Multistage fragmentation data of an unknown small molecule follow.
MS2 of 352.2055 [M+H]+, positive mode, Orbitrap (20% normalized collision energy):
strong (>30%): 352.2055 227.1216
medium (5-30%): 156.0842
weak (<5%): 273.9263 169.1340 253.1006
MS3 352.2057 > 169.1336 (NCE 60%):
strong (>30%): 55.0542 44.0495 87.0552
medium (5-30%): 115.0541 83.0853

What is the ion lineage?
C18H30N3O2S+ -(C9H13NOS)-> C9H17N2O+
Formula	C18H29N3O2S
Smiles	CC(C)(C)c1csc(C2CN(C(=O)NC3CCCCC3)CCO2)n1
